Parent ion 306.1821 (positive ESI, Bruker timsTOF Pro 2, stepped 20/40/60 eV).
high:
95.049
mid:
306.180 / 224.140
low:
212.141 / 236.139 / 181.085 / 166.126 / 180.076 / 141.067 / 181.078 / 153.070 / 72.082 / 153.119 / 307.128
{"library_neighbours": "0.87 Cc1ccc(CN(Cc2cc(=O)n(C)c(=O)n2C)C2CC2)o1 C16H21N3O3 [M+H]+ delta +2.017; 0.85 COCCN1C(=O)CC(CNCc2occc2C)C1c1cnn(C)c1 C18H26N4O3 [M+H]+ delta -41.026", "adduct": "[M+H]+", "neutral_mass": "305.1739", "formula": "C16H23N3O3", "groups": "tertiary amine; furan; pyrimidine", "smiles": "Cc1ccc(CN(Cc2cc(=O)n(C)c(=O)n2C)C(C)C)o1", "name": "1,3-dimethyl-6-({[(5-methylfuran-2-yl)methyl](propan-2-yl)amino}methyl)-1,2,3,4-tetrahydropyrimidine-2,4-dione"}
